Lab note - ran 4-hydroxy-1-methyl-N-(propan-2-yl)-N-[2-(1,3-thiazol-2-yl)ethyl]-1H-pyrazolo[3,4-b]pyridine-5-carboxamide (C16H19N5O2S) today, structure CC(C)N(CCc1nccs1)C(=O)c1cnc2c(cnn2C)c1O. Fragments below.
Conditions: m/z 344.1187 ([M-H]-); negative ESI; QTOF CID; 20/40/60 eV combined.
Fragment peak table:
large: m/z 233.104 [C11H13N4O2-]
medium: m/z 133.028, 148.052 [C7H6N3O-], 191.057 [C8H7N4O2-], 344.119 [C16H18N5O2S-]
small: m/z 146.036 [C7H4N3O-], 147.044, 217.073 [C10H9N4O2-]
CCS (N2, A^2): 183.5
